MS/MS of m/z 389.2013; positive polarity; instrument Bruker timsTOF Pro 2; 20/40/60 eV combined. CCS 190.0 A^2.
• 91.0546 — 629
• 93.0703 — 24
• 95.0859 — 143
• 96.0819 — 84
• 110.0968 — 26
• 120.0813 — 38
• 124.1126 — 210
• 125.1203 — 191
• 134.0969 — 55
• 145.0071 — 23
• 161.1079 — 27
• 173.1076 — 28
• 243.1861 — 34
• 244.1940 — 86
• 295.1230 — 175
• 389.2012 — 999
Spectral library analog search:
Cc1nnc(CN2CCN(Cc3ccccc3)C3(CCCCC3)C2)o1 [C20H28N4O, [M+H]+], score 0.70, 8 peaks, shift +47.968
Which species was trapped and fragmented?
[M+H]+
Formula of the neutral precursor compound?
C20H28N4O2S
What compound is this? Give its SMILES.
Cn1cc(S(=O)(=O)N2CCN(Cc3ccccc3)C3(CCCCC3)C2)cn1
Compound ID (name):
1-benzyl-4-[(1-methyl-1H-pyrazol-4-yl)sulfonyl]-1,4-diazaspiro[5.5]undecane
